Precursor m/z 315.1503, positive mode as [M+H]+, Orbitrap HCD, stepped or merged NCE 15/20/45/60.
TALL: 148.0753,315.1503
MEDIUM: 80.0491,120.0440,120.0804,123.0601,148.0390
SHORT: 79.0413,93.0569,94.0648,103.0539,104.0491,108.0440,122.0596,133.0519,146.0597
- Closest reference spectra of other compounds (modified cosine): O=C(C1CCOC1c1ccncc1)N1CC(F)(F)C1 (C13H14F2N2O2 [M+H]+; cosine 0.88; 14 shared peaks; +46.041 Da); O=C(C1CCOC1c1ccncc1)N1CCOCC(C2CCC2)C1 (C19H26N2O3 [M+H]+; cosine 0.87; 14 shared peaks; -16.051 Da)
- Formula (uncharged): C18H19FN2O2
- Key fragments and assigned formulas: 148.0753 C9H10NO+, 148.0390 C8H6NO2+, 123.0601 C8H8F+
- Putative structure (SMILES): Cc1ccc(CNC(=O)C2CCOC2c2ccncc2)cc1F
